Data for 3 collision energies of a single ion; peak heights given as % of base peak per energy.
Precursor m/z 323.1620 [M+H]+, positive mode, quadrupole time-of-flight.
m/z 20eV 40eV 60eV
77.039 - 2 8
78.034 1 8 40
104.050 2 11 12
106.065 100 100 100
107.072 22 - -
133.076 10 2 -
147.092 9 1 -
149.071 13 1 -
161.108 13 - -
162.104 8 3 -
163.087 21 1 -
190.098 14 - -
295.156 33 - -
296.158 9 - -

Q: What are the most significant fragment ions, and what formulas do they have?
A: 163.087 C9H11N2O+, 161.108 C10H13N2+, 149.071 C8H9N2O+, 106.065 C7H8N+, 104.050 C7H6N+, 78.034 C5H4N+
Q: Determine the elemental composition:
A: C17H18N6O
Q: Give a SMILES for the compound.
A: CC(NC(=O)C(C)n1nnc(-c2ccccc2)n1)c1ccccn1
